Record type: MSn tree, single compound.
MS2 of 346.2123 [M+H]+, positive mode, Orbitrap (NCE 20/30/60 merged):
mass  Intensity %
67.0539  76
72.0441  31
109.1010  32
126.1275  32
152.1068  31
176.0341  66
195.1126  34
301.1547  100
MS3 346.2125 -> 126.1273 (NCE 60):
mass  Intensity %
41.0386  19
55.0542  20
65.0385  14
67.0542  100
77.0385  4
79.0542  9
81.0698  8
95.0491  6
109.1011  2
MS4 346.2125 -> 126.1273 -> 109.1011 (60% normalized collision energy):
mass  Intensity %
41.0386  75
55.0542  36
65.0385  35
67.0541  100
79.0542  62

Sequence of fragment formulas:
C19H28N3O3+ -(C11H12N2O3)-> C8H16N+ -(H3N)-> C8H13+
formula: C19H27N3O3
smiles: COc1ccc(C(=O)N(C)C)cc1NC(=O)N1CCCC1C1CCC1
